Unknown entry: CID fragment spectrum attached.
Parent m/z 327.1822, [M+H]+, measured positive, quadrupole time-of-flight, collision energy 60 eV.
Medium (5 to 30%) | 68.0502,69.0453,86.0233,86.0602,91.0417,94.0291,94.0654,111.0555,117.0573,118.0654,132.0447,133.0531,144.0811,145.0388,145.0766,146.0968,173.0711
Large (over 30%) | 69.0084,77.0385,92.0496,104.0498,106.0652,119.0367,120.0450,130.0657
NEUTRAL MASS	326.1743
PRECURSOR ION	C18H23N4O2+
FRAGMENTS	120.0450 C7H6NO+; 106.0652 C7H8N+; 104.0498 C7H6N+; 77.0385 C6H5+; 69.0084 C2HN2O+
DIAGNOSTIC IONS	77.0385 = phenyl
FORMULA	C18H22N4O2
RDBE	10
GROUPS	amide, nitrile, benzene ring
SMILES	CC(C)c1noc(CCCC(=O)N(CCC#N)c2ccccc2)n1
